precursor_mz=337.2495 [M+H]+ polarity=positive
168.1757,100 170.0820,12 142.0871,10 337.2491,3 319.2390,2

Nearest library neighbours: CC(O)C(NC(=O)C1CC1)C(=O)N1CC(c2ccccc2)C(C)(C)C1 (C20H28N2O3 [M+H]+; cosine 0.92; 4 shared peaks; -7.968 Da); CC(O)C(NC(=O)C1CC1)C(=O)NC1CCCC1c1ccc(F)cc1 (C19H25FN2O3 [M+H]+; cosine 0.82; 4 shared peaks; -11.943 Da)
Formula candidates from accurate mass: C12H32N8OS (+0.7 ppm), C18H37ClO3 (-2.7 ppm), C19H32N2O3 (+2.8 ppm), C17H34F2N2S (+3.4 ppm), C14H30F2N6O (-8.0 ppm); 15 CHNOPSFCl formulas within 10 ppm
Give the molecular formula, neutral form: C19H32N2O3
Elemental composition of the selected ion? C19H33N2O3+
What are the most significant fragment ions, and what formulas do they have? 170.0820 C8H12NO3+, 168.1757 C11H22N+, 142.0871 C7H12NO2+
Write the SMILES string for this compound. O=C(C(NC(=O)C1CC1)C(C)O)N1CCCC2(CCCCCC2)C1
Which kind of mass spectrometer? Bruker timsTOF Pro 2
Collision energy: 20 eV
CCS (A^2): 183.7
